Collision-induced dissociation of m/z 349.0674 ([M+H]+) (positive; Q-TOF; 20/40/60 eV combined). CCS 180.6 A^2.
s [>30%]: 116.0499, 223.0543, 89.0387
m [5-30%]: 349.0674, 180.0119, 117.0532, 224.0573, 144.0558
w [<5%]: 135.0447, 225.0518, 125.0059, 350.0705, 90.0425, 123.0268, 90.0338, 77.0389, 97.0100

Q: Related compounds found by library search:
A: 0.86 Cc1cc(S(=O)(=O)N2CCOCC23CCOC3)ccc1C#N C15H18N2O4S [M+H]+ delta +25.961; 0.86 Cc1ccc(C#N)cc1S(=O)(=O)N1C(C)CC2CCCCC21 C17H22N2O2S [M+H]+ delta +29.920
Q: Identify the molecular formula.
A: C16H16N2O3S2
Q: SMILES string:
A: Cc1cc(C#N)ccc1S(=O)(=O)NCCS(=O)c1ccccc1
Q: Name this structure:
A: N-[2-(benzenesulfinyl)ethyl]-4-cyano-2-methylbenzene-1-sulfonamide
